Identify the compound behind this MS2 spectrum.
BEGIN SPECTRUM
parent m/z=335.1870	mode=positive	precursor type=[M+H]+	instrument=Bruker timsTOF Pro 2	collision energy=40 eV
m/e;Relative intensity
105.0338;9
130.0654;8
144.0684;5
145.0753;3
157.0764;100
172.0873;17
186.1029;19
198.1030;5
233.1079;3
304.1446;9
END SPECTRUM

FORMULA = C20H22N4O
SMILES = O=C(NC)c1ccc(CN(C)Cc2ccc(-n3ccnc3)cc2)cc1
NAME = 4-[({[4-(1H-imidazol-1-yl)phenyl]methyl}(methyl)amino)methyl]-N-methylbenzamide
